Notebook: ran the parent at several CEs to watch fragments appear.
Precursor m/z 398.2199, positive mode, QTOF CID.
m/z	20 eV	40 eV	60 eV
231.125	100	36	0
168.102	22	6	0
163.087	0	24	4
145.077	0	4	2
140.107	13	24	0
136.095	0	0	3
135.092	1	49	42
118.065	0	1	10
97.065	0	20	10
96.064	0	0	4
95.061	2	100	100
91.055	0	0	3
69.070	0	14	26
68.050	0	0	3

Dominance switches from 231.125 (C12H15N4O+) to 95.061 (C5H7N2+) across the collision energy range.
{"adduct": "[M+H]+", "fragments": "231.125 C12H15N4O+; 168.102 C9H14NO2+; 163.087 C9H11N2O+; 140.107 C8H14NO+; 135.092 C8H11N2+; 118.065 C8H8N+; 97.065 C6H9O+; 95.061 C5H7N2+", "formula": "C21H27N5O3", "smiles": "CC(NC(=O)C1CCCC1)C(=O)Nc1cccc(NC(=O)C(C)n2cccn2)c1"}
